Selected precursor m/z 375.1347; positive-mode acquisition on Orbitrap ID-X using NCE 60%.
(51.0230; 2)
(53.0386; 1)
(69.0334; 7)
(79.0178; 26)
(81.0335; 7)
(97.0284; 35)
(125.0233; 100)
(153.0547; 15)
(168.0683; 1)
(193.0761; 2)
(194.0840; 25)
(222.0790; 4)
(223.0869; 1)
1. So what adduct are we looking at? [M+H]+
2. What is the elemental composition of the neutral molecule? C22H18N2O4
3. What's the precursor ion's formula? C22H19N2O4+
4. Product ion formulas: 194.0840 C13H10N2+, 153.0547 C8H9O3+, 125.0233 C6H5O3+, 97.0284 C5H5O2+, 79.0178 C5H3O+
5. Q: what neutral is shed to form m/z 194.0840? C9H9O4
6. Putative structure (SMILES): c12ccccc1ncc(-c1ccc(OCc3ccc(C(=O)OCC)o3)cc1)n2
